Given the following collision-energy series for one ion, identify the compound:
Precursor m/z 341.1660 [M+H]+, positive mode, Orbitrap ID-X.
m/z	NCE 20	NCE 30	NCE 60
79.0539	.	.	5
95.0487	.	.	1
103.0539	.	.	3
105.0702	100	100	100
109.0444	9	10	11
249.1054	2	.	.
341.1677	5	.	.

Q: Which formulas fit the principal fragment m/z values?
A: 109.0444 C7H6F+, 105.0702 C8H9+
Q: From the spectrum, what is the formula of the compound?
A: C20H21FN2O2
Q: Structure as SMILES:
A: c1cc(C)ccc1CN1CC(C(=O)CNc2ccc(F)cc2)CC1=O
